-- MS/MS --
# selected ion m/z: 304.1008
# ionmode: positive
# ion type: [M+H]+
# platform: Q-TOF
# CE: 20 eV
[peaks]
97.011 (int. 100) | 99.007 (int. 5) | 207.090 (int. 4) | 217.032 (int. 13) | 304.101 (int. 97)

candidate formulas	C16H17NO3S (+2.0 ppm), C17H10FN5 (+4.9 ppm), C11H15F2N5OS (-9.9 ppm); 45 CHNOPSFCl formulas within 10 ppm
formula	C16H17NO3S
fragments	217.032 C12H9O2S+, 207.090 C11H13NO3+, 97.011 C5H5S+
rdbe	9
smiles	O=C(c1cccc(OCc2cccs2)c1)N1CCC(O)C1
